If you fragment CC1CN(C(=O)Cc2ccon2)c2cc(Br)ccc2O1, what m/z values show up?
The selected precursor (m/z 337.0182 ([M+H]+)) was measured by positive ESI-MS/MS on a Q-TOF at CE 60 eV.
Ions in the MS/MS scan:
ion at 82.030, 1.000 C4H4NO+; ion at 197.955, 0.672 C7H5BrNO+; ion at 120.045, 0.648; ion at 157.961, 0.491 C5H5BrN+; ion at 186.964, 0.227 C6H6BrNO+; ion at 185.955, 0.199 C6H5BrNO+; ion at 134.060, 0.183; ion at 149.084, 0.125 C9H11NO+
